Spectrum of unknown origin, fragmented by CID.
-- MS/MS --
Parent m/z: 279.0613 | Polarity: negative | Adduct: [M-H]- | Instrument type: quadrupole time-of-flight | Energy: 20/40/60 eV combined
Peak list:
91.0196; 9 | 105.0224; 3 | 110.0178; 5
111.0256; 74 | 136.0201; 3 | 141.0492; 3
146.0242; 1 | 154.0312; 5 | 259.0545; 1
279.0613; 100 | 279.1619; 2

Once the [M-H]- adduct is accounted for, M = 279.0613 + 1.0073 = 280.0686 Da.
Mass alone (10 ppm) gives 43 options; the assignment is C13H13FN2O2S, error +1.4 ppm, RDBE 8.
Product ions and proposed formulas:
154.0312 C7H5FNO2-, loss of C6H7NS
141.0492 C6H9N2S-, loss of C7H3FO2
136.0201 C7H3FNO-, loss of C6H9NOS
111.0256 C6H4FO-, loss of C7H8N2OS
110.0178 C6H3FO-, loss of C7H9N2OS
105.0224 C6H3NO-, loss of C7H9FNOS
These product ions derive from Cc1nc(CNC(=O)c2ccc(O)cc2F)c(C)s1, molecular formula C13H13FN2O2S.
